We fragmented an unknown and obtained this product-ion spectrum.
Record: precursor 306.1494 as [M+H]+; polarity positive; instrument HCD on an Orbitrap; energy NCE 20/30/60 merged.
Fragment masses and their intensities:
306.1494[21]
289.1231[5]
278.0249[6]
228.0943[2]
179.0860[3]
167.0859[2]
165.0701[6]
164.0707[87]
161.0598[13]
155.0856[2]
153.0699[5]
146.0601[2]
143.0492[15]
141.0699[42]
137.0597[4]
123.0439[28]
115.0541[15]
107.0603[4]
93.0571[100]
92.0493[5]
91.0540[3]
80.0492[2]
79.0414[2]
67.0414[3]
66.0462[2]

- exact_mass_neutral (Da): 305.1416
- What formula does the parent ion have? C20H20NO2+
- What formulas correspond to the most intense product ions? 164.0707 C9H10NO2+, 141.0699 C11H9+, 93.0571 C6H7N+
- Give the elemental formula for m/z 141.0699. C11H9+
- Precursor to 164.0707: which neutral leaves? C11H10
- Molecular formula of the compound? C20H19NO2
- Count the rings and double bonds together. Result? 12
- What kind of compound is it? Organoheterocyclic compounds / Tetrahydroisoquinolines
- Substructures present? phenol, secondary amine, benzene ring
- Resolved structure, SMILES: Oc1cc2c(cc1O)C(Cc1cccc3ccccc13)NCC2
